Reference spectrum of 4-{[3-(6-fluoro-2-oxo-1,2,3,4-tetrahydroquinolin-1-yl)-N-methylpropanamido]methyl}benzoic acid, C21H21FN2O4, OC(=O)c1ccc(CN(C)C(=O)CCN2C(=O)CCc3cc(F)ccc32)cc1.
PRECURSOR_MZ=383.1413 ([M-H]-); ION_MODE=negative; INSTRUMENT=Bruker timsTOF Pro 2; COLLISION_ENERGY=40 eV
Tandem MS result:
strong (above 30% of base peak): 164.0516. medium (5-30%): 162.0358	142.0293	146.0408. weak (below 5%): 144.0452	136.0562	134.0409.
Ion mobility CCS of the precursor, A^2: 198.1
